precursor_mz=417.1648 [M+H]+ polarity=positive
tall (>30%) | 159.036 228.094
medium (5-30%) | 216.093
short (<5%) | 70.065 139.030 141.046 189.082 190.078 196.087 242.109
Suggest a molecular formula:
C20H19F3N6O
Note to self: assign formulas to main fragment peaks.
228.094 C10H12F2N3O+; 216.093 C12H11FN3+; 159.036 C6H5F2N2O+; 141.046 C6H6FN2O+; 70.065 C4H8N+
Groups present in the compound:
amide; benzene ring; piperazine; pyrazole; pyrimidine; aryl fluoride
Annotation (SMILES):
Cn1cc(C(=O)N2CCN(c3ncnc(-c4ccccc4)c3F)CC2)c(C(F)F)n1
Instrument:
Orbitrap ID-X
Energy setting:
NCE 60
